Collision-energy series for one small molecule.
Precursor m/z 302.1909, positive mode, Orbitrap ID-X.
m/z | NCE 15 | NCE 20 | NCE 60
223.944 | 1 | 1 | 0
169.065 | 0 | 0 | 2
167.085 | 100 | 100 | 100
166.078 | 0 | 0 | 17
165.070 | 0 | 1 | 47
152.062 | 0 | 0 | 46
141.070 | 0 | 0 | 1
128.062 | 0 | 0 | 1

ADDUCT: [M+H]+
FRAGMENTS: 167.085 C13H11+, 166.078 C13H10+, 165.070 C13H9+
FORMULA: C22H23N
SMILES: CC(Cc1ccccc1)NC(c1ccccc1)c1ccccc1
NAME: N-Benzhydryl-alpha-methylphenethylamine
